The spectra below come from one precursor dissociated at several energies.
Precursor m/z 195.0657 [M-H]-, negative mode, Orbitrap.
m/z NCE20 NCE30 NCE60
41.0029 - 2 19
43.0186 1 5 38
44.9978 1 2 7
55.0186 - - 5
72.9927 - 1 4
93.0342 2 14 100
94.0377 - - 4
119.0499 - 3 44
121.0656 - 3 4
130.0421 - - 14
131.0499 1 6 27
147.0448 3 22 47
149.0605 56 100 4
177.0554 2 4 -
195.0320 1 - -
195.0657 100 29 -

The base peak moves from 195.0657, C10H11O4-, at the lowest energy to 93.0342, C6H5O-, at the highest.
Fragments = 149.0605 C9H9O2-, 131.0499 C9H7O-, 119.0499 C8H7O-, 93.0342 C6H5O-, 43.0186 C2H3O-, 41.0029 C2HO-
Formula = C10H12O4
Smiles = O=C(O)C(O)CCc1ccc(O)cc1
Name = 2-hydroxy-4-(4-hydroxyphenyl)butanoic acid
